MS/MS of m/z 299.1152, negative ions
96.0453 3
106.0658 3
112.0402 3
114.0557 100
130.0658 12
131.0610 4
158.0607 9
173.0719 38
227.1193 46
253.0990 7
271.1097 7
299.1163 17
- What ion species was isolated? [M-H]-
- Candidate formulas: C15H16N4O3 (+0.8 ppm), C8H22ClN6O2P (-1.9 ppm), C9H22Cl2N6O (-2.5 ppm), C9H17N8O2P (+4.2 ppm); 17 CHNOPSFCl formulas within 5 ppm
- Based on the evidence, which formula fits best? C15H16N4O3
- What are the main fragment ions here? 114.0557 C5H8NO2-; 112.0402 C5H6NO2-
- Ring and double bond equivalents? 10
- Propose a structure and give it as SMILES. Cc1cccc(-n2cc(C(=O)N3CCC(C(=O)O)C3)nn2)c1
- Instrument: Orbitrap ID-X
- Which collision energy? stepped or merged NCE 20/30/60
